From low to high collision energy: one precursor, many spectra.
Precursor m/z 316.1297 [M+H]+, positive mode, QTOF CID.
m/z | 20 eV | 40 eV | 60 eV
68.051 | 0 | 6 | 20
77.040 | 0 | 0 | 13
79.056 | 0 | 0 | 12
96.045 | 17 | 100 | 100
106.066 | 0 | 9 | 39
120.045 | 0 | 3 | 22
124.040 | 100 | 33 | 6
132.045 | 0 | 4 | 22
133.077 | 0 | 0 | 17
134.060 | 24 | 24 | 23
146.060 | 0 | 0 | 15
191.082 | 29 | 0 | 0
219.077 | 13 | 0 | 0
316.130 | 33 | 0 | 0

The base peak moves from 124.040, C6H6NO2+, at the lowest energy to 96.045, C5H6NO+, at the highest.
fragments: 219.077 C11H11N2O3+, 191.082 C10H11N2O2+, 146.060 C9H8NO+, 134.060 C8H8NO+, 133.077 C8H9N2+, 132.045 C8H6NO+, 124.040 C6H6NO2+, 120.045 C7H6NO+
formula: C16H17N3O4
smiles: CNC(=O)C1CN(C(=O)c2oc(C)nc2C)c2ccccc2O1
